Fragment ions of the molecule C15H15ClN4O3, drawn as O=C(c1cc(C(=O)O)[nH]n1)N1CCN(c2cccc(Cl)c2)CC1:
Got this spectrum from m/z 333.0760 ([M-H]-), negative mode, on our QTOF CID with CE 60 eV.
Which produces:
| m/z | rel. int. | ion |
|---|---|---|
| 65.013 | 5 | C3HN2- |
| 65.999 | 100 |  |
| 66.036 | 12 | C4H4N- |
| 67.030 | 8 | C3H3N2- |
| 90.033 | 3 |  |
| 91.032 | 5 |  |
| 93.045 | 13 | C5H5N2- |
| 107.022 | 4 |  |
| 109.040 | 5 | C5H5N2O- |
| 109.044 | 4 |  |
| 123.055 | 3 |  |
| 126.011 | 26 | C6H5ClN- |
| 141.045 | 16 |  |
| 150.011 | 11 | C8H5ClN- |
| 150.047 | 5 |  |
| 193.016 | 5 |  |
| 195.067 | 2 |  |
